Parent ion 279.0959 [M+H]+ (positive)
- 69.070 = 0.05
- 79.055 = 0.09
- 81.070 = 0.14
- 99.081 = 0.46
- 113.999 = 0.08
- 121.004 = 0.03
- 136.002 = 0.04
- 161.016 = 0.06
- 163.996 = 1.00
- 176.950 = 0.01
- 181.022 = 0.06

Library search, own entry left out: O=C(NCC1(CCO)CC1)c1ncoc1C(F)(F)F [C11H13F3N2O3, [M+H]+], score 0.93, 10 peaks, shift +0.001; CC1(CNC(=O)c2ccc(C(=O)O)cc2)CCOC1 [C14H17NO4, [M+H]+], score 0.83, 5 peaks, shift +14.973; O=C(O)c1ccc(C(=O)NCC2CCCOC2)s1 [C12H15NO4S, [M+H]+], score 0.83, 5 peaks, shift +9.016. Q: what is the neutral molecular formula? C11H13F3N2O3. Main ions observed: 181.022 C5H4F3N2O2+, 163.996 C5HF3NO2+, 161.016 C5H3F2N2O2+, 136.002 C4HF3NO+, 99.081 C6H11O+, 81.070 C6H9+, 79.055 C6H7+, 69.070 C5H9+. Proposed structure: CC1(CNC(=O)c2ncoc2C(F)(F)F)CCCO1. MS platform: Bruker timsTOF Pro 2. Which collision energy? 40 eV. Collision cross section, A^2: 153.4.
